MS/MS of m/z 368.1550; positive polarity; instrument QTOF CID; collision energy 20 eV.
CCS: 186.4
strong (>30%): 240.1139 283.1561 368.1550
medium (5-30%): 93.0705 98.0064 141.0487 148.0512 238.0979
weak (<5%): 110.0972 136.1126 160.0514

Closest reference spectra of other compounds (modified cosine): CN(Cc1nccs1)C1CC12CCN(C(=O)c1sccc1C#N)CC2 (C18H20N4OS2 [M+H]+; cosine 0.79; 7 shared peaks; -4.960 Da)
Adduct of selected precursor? [M+H]+
Neutral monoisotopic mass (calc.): 367.1467
Candidate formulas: C19H21N5OS (+2.8 ppm), C17H23FN3O3P (+4.4 ppm), C19H18FN5O2 (+8.9 ppm), C15H23F2NO7 (+9.4 ppm); 73 CHNOPSFCl formulas within 10 ppm
Which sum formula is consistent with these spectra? C19H21N5OS
Fragment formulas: 283.1561 C16H19N4O+, 240.1139 C14H14N3O+, 93.0705 C7H9+
Inferred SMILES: C1C(N(C)Cc2nccs2)C12CCN(C(=O)c1ccc(C#N)cn1)CC2
Title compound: 6-(1-{methyl[(1,3-thiazol-2-yl)methyl]amino}-6-azaspiro[2.5]octane-6-carbonyl)pyridine-3-carbonitrile
